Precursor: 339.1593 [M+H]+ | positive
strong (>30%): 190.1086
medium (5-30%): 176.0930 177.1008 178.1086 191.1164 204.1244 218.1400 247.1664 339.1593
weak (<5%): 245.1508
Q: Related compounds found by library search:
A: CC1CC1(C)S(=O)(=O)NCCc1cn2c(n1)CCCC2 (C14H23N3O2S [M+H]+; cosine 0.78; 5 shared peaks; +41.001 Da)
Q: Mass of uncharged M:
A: 338.1525
Q: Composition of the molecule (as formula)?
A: C14H22N6O2S
Q: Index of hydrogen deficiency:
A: 7
Q: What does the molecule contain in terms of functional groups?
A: sulfonamide; piperazine
Q: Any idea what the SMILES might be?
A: C1CN(c2nnc(-c3cccn3C)n2C)CCN1S(=O)(=O)CC
Q: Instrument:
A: Orbitrap ID-X
Q: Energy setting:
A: 45% (normalized)
